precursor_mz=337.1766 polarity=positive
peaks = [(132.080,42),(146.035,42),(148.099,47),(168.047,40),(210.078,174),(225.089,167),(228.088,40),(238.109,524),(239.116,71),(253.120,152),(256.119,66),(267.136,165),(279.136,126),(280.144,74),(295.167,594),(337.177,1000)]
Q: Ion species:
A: [M+H]+
Q: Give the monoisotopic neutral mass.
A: 336.1699
Q: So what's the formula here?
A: C18H20N6O
Q: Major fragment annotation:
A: 295.167 C16H19N6+, 267.136 C14H15N6+, 253.120 C13H13N6+, 238.109 C13H12N5+, 210.078 C11H8N5+
Q: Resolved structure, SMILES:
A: CC(=O)N(c1ccc(Nc2ncnc3c2ncn3CC)cc1)C1CC1
Q: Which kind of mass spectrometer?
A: Orbitrap ID-X
Q: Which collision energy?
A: stepped or merged NCE 20/45/60
